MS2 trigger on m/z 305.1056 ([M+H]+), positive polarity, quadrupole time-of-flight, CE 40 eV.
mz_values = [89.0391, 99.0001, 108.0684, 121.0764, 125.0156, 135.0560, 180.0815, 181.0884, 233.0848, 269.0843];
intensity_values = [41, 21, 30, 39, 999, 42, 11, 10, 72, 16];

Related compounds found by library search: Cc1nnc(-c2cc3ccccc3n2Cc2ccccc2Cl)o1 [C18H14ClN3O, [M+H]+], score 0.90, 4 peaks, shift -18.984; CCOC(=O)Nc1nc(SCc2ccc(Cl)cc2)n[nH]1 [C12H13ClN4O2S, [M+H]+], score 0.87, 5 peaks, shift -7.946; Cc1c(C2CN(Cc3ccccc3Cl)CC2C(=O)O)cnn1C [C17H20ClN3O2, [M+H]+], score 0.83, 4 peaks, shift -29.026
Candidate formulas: C9H16F4N4OS (+0.8 ppm), C16H17ClN2O2 (+1.5 ppm), C13H21Cl2F3 (+3.6 ppm), C9H20O11 (-7.4 ppm), C13H17FO7 (+8.2 ppm); 55 CHNOPSFCl formulas within 10 ppm
Formula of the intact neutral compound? C16H17ClN2O2
Do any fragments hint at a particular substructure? 125.0156 = chlorobenzyl
Total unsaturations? 9
SMILES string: N(C(=O)C(C)O)c1ccccc1NCc1ccc(Cl)cc1
